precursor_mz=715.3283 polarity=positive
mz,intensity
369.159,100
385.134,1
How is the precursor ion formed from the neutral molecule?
[2M+Na]+
Neutral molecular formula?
C19H23FN2O3
Which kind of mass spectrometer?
Bruker timsTOF Pro 2
Which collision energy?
stepped 20/40/60 eV
CCS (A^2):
258.6
